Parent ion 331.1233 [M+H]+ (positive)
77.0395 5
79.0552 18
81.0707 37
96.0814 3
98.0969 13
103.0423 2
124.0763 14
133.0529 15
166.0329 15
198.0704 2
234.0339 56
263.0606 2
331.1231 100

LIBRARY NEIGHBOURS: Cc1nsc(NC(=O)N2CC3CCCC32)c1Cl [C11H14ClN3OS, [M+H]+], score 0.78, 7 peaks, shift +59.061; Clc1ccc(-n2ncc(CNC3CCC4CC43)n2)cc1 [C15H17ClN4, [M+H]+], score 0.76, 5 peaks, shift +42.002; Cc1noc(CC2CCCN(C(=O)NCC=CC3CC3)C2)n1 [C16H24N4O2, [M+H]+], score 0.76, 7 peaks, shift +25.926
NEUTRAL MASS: 330.1150
FORMULA: C16H18N4O2S
SMILES: C1CC=C(C)CN1C(=O)Nc1nc(-c2cccc(OC)c2)ns1
INSTRUMENT: Bruker timsTOF Pro 2
COLLISION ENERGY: stepped 20/40/60 eV
CCS: 181.0
